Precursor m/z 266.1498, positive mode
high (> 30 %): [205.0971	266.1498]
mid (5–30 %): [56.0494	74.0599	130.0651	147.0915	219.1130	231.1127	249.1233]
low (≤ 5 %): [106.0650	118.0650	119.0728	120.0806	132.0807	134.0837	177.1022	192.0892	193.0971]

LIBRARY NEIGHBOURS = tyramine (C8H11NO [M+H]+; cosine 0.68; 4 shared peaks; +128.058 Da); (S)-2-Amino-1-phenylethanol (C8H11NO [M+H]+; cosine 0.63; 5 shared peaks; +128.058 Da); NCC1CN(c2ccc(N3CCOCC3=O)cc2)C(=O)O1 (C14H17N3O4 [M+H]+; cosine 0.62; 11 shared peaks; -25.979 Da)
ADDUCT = [M+H]+
CANDIDATE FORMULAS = C11H21F2N3S (+0.4 ppm), C13H19N3O3 (-0.4 ppm), C8H20ClN7O (+2.8 ppm), C7H20N7O2P (+3.4 ppm), C10H20FN3O4 (-4.8 ppm)
FORMULA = C13H19N3O3
PRECURSOR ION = C13H20N3O3+
FRAGMENTS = 249.1233 C13H17N2O3+; 231.1127 C13H15N2O2+; 219.1130 C12H15N2O2+; 205.0971 C11H13N2O2+; 147.0915 C9H11N2+; 130.0651 C9H8N+; 74.0599 C3H8NO+; 56.0494 C3H6N+
SMILES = c1(NCC(O)CN)ccc(N2CCOCC2=O)cc1
INSTRUMENT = Orbitrap ID-X
COLLISION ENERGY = stepped or merged NCE 15/20/30/60
